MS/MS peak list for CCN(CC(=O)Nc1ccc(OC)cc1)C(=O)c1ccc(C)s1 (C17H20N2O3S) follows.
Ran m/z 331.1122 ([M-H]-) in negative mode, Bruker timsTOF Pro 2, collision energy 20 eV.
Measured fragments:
331.1130	38	C17H19N2O3S-
316.0889	29	C16H16N2O3S-
233.0934	100	C12H13N2O3-
204.0537	61	C10H8N2O3-
182.0642	15	C9H12NOS-
153.0244	6	C7H7NOS-
134.0253	18	C7H4NO2-
97.0115	21	C5H5S-
CCS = 186.8
